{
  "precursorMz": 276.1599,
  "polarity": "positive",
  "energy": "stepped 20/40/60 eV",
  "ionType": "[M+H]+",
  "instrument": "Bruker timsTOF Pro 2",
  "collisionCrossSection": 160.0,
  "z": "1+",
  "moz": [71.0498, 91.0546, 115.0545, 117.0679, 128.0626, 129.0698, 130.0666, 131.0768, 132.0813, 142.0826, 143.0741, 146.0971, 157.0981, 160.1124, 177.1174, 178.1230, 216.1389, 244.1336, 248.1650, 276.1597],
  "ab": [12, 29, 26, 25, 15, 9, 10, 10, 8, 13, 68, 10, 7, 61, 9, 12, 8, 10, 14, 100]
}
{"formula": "C16H21NO3", "groups": "amide; methoxy; benzene ring; morpholine", "smiles": "COC1(C(=O)N2CCOC(C)(c3ccccc3)C2)CC1"}
